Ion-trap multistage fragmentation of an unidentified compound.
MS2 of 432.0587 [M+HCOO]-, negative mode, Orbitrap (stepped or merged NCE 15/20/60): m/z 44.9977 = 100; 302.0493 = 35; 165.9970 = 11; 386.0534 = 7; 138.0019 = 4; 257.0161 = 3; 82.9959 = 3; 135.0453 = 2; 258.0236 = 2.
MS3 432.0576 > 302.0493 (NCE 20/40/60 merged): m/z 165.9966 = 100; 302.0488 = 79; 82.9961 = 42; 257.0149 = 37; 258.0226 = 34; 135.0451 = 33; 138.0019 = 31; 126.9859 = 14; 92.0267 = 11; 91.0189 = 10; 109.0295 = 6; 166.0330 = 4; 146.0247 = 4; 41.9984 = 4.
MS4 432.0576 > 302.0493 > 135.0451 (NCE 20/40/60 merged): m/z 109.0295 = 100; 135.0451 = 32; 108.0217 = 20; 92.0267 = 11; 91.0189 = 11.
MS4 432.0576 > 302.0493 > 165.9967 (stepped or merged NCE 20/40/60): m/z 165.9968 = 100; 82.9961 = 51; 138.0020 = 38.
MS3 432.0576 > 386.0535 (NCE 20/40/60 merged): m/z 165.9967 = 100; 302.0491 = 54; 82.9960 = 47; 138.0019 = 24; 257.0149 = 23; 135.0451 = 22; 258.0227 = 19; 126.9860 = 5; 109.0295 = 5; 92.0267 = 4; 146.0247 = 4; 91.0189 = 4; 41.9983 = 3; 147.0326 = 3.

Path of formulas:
C20H18NO6S2- -(C5H6O2S)-> C15H12NO4S- -(C7H5NO2S)-> C8H7O2-
C20H18NO6S2- -(C5H6O2S)-> C15H12NO4S- -(C8H8O2)-> C7H4NO2S-
C20H18NO6S2- -(CH2O2)-> C19H16NO4S2-
1. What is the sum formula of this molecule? C19H17NO4S2
2. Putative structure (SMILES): O=C(NCC(O)(c1ccsc1)c1cccs1)c1cccc2c1OCCO2
